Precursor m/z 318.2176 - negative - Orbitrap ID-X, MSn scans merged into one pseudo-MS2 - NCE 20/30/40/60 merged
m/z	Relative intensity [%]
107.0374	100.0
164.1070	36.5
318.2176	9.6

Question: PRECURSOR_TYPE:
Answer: [M-H]-
Question: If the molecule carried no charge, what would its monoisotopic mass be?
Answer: 319.2260
Question: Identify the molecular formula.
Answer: C18H29N3O2
Question: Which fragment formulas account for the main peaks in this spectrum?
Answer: 164.1070 C10H14NO-, 107.0374 C6H5NO-
Question: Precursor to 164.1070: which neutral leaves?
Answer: C8H14N2O
Question: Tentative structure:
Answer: CCCCOc1ccc(NC(=O)NCC2CCN(C)CC2)cc1
